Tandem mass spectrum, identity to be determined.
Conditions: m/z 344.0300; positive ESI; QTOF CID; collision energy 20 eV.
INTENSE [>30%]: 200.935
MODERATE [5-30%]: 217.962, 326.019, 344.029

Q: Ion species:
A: [M+H]+
Q: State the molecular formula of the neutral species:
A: C14H15BrFNO3
Q: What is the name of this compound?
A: 4-(3-bromo-4-fluorobenzamido)cyclohexane-1-carboxylic acid
Q: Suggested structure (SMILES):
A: c1cc(F)c(Br)cc1C(=O)NC1CCC(C(=O)O)CC1
